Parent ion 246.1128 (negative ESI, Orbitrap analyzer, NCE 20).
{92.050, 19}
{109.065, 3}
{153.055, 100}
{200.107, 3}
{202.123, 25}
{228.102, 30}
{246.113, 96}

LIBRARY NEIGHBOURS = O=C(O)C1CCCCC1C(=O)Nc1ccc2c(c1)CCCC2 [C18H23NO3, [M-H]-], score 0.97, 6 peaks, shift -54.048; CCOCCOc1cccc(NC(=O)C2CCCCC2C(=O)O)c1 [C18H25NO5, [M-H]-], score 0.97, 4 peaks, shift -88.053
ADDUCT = [M-H]-
FORMULA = C14H17NO3
FRAGMENTS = 228.102 C14H14NO2-, 202.123 C13H16NO-, 153.055 C8H9O3-
NEUTRAL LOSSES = H2O (water) to 228.102, CO2 (carbon dioxide) to 202.123
RDBE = 7
NAME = 2-(phenylcarbamoyl)cyclohexane-1-carboxylic Acid
SMILES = O=C(O)C1CCCCC1C(=O)Nc1ccccc1
